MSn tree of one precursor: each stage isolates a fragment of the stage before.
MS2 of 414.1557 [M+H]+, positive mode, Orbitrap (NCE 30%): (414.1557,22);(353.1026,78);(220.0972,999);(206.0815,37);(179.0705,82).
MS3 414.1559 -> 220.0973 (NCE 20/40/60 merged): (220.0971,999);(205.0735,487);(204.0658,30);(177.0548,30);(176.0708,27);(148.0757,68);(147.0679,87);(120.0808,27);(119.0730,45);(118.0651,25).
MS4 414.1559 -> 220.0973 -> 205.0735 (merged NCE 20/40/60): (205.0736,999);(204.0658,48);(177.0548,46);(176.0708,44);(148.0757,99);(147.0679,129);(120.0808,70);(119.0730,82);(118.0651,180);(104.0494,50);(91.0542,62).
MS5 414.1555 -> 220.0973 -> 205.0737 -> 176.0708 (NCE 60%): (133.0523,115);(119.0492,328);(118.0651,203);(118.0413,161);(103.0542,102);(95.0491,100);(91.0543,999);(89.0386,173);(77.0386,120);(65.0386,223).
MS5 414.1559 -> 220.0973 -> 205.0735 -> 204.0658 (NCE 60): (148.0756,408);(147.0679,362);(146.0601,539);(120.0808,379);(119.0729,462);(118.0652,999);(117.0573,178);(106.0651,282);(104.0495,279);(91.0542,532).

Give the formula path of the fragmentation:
C22H24NO7+ -(C10H10O4)-> C12H14NO3+ -(CH3)-> C11H11NO3+ -(CHO)-> C10H10NO2+
C22H24NO7+ -(C10H10O4)-> C12H14NO3+ -(CH3)-> C11H11NO3+ -(H)-> C11H10NO3+
{"formula": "C22H23NO7", "smiles": "COc1ccc2c(c1OC)C(=O)OC2C1c2c(cc3c(c2OC)OCO3)CCN1C", "name": "noscapine"}
